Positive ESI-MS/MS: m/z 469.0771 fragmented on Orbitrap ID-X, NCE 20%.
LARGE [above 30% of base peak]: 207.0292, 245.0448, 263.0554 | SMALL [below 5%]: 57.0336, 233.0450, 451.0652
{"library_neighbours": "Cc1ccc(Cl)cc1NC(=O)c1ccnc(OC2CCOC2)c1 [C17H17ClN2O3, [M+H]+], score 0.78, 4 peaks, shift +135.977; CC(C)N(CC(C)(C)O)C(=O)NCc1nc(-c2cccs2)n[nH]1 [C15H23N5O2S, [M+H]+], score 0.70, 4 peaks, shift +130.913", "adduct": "[M+H]+", "formula": "C23H16O11", "class": "Organoheterocyclic compounds > Benzopyrans > 1-benzopyrans", "groups": "carboxylic acid, alcohol, benzene ring", "smiles": "O=C(O)c1cc(=O)c2c(OCC(O)COc3cccc4oc(C(=O)O)cc(=O)c34)cccc2o1", "name": "cromolyn"}
